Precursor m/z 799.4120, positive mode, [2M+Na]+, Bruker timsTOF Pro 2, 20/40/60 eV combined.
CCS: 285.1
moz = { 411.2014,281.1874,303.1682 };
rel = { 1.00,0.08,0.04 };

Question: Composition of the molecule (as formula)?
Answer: C20H28N4O4
Question: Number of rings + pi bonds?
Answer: 9
Question: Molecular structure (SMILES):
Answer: O=C(CCc1nc(-c2ccco2)no1)N1CCC(CCN2CCOCC2)CC1
